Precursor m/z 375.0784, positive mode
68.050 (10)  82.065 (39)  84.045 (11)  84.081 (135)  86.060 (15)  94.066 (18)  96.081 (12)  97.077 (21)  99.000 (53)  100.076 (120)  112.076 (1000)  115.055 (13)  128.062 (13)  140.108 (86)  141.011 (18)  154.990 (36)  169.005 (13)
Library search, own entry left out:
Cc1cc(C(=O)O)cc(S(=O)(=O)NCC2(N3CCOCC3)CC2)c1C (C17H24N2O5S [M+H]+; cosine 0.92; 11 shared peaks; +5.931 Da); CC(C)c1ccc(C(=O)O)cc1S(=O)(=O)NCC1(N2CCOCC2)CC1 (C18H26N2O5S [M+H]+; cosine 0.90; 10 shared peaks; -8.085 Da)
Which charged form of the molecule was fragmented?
[M+H]+
Proposed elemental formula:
C15H19ClN2O5S
Note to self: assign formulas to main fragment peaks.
112.076 C6H10NO+, 100.076 C5H10NO+, 84.081 C5H10N+
Interpret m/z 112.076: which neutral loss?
C9H10ClNO4S
Informative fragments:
100.076 = methylene-morpholinium
Groups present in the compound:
carboxylic acid; tertiary amine; sulfonamide; benzene ring; morpholine; aryl chloride
Which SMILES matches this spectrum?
O=C(O)c1ccc(S(=O)(=O)NCC2(N3CCOCC3)CC2)cc1Cl
Which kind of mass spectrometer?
Bruker timsTOF Pro 2
Which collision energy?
60 eV
Collision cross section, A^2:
186.0
